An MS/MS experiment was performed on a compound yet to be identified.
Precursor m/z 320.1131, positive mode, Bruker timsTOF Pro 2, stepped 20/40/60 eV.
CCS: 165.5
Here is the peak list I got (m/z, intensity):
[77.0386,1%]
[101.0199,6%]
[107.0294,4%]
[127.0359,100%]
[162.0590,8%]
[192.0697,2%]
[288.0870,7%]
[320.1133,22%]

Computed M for [M+H]+: 320.1131 - 1.0073 = 319.1058
Elemental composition C14H19F2NO3S (+1.4 ppm, RDBE 5), picked from 55 formulas within 10 ppm.
What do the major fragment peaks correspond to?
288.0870 C13H16F2NO2S+, loss of methanol (CH4O)
162.0590 C6H12NO2S+, loss of C8H8F2O
127.0359 C7H5F2+, loss of C7H15NO3S
107.0294 C7H4F+, loss of C7H16FNO3S
The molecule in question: 3-{[(2,3-difluorophenyl)methyl](2-methoxyethyl)amino}-1lambda6-thiolane-1,1-dione (C14H19F2NO3S), SMILES COCCN(Cc1cccc(F)c1F)C1CCS(=O)(=O)C1.
